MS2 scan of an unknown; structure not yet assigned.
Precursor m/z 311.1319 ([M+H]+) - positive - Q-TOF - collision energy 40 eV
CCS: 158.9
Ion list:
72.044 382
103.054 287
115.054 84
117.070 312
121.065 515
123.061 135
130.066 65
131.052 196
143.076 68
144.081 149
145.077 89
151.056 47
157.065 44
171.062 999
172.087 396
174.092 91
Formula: C14H16F2N4O2
Smiles: CC(NC(=O)CCn1cncn1)c1cccc(OC(F)F)c1
